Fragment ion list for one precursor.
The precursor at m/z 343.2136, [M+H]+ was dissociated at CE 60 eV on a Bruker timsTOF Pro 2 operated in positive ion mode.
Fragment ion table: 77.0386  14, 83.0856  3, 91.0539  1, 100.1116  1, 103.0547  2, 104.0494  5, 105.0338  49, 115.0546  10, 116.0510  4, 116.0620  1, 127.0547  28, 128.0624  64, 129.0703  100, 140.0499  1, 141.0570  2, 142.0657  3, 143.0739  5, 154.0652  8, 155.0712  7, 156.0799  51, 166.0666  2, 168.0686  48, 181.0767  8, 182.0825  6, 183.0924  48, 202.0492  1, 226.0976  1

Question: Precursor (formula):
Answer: C19H27N4O2+
Question: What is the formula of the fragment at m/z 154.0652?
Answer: C11H8N+
Question: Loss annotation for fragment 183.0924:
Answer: C7H16N2O2
Question: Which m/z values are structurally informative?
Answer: 77.0386 = phenyl
Question: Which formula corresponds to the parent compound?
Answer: C19H26N4O2
Question: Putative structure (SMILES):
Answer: CCCC(C)(CO)NC(=O)NC(C)c1ccc(-c2cncnc2)cc1
Question: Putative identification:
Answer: 3-(1-hydroxy-2-methylpentan-2-yl)-1-{1-[4-(pyrimidin-5-yl)phenyl]ethyl}urea
